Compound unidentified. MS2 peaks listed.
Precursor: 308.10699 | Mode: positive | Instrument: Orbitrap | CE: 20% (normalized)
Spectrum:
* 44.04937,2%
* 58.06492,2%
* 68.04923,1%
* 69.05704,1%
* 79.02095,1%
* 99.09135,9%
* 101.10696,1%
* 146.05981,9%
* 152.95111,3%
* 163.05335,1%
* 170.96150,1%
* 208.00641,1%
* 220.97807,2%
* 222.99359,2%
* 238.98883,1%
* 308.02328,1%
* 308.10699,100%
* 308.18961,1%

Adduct [M+H]+ -> M = 308.10699 - 1.0073 = 307.0997 Da
The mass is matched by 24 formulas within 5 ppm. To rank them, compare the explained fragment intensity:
C14H17N3O3S +2.1 ppm, 77%
C14H15ClFN5 -0.9 ppm, 73%
C9H12F3N7O2 -2.4 ppm, 71%
C10H16F2N5O2P -4.1 ppm, 71%
C12H11F2N7O +1.3 ppm, 69%
Preferred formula C14H17N3O3S -- +2.1 ppm, RDBE 8, strongest fragment support.
My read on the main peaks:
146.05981 C9H8NO+, loss of C5H10N2O2S
99.09135 C5H11N2+, loss of C9H7NO3S
Substructure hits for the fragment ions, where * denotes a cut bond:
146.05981 *c1cccc2c(=O)[nH]ccc12
99.09135 *N1CCCNCC1
Here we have Hydroxyfasudil, C14H17N3O3S, whose SMILES is O=c1[nH]ccc2c(S(=O)(=O)N3CCCNCC3)cccc12.
What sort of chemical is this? Organoheterocyclic compounds > Isoquinolines and derivatives > Isoquinolones and derivatives
